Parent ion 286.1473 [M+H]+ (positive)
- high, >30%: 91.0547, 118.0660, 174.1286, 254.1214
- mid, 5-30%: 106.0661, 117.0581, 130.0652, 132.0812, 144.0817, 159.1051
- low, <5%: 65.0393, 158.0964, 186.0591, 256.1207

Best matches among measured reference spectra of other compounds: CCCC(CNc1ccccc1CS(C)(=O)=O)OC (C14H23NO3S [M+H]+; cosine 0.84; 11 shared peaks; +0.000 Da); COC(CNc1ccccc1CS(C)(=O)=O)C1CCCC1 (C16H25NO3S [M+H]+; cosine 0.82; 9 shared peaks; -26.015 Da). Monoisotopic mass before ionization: 285.1399. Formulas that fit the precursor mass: C14H23NO3S (+0.6 ppm), C7H23N7OS2 (-1.8 ppm), C11H22ClF2N3O (-6.7 ppm); 22 CHNOPSFCl formulas within 10 ppm. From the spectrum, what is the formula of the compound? C14H23NO3S. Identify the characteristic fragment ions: 91.0547 = benzyl/tropylium. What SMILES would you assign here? CCC(C)(CNc1ccccc1CS(C)(=O)=O)OC. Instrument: Bruker timsTOF Pro 2. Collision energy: stepped 20/40/60 eV. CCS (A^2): 164.4.
